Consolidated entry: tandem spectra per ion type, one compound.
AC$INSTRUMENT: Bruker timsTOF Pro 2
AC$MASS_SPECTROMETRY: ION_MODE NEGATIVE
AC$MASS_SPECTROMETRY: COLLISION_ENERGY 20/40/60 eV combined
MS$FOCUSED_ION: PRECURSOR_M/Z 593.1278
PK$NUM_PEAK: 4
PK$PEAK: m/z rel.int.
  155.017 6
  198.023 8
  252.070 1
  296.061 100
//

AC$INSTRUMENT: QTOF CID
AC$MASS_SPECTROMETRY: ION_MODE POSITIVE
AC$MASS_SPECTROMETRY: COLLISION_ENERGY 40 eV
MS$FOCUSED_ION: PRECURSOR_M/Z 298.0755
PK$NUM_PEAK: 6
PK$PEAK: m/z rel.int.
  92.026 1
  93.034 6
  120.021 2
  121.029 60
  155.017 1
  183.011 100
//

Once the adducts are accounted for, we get 297.0675 from 593.1278 as [2M-H]-, 297.0682 from 298.0755 as [M+H]+.
Elemental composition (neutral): C13H15NO5S. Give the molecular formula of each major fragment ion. from the [2M-H]- precursor, 296.061 C13H14NO5S-; 198.023 C8H8NO3S-; 155.017 C7H7O2S-. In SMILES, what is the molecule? CS(=O)(=O)c1ccc(C(=O)NCC2(C(=O)O)CC2)cc1. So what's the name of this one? 1-{[(4-methanesulfonylphenyl)formamido]methyl}cyclopropane-1-carboxylic acid.
